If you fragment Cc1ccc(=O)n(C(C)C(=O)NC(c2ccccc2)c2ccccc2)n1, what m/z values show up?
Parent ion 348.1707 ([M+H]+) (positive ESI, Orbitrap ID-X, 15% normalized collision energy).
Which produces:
137.071 8 C7H9N2O+
165.066 67 C8H9N2O2+
167.086 100 C13H11+
